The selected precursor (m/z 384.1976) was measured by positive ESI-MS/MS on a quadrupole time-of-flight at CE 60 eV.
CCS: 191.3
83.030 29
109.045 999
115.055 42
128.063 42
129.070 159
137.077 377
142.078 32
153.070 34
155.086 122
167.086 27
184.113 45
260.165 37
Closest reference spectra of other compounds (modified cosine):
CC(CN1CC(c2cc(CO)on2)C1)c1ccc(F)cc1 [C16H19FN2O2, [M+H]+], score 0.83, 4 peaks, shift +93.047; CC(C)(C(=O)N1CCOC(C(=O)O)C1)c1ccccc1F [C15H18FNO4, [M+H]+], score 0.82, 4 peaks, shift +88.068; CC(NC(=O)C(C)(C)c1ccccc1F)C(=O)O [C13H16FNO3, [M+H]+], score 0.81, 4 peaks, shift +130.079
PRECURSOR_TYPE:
[M+H]+
Candidate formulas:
C23H26FNO3 (+1.7 ppm), C11H29N9O2S2 (+4.6 ppm), C13H27ClF5N5 (+7.3 ppm), C19H30FN3S2 (+9.9 ppm); 59 CHNOPSFCl formulas within 10 ppm
Chemical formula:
C23H26FNO3
The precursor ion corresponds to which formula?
C23H27FNO3+
Assign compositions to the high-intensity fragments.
260.165 C16H22NO2+, 137.077 C9H10F+, 129.070 C10H9+, 115.055 C9H7+, 109.045 C7H6F+
RDBE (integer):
11
Name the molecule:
2-({1-[2-(4-fluorophenyl)-2-methylpropanoyl]piperidin-4-yl}methyl)benzoic acid
Any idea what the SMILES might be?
CC(C)(C(=O)N1CCC(Cc2ccccc2C(=O)O)CC1)c1ccc(F)cc1
